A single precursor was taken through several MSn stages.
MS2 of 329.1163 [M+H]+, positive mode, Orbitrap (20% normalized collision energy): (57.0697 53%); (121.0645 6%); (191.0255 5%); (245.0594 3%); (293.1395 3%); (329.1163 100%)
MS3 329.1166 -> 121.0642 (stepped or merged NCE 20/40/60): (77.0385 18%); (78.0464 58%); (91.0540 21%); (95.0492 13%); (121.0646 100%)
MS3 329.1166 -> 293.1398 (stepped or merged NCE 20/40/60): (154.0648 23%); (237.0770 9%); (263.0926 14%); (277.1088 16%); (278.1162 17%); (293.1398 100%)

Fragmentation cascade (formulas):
C17H18ClN4O+ -(ClH)-> C17H17N4O+
1. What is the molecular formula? C17H17ClN4O
2. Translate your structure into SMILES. CC(C)(C)C(=O)Nc1cc2nn(-c3ccccc3)nc2cc1Cl
3. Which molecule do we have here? N-(6-chloro-2-phenyl-2H-1,2,3-benzotriazol-5-yl)-2,2-dimethylpropanamide
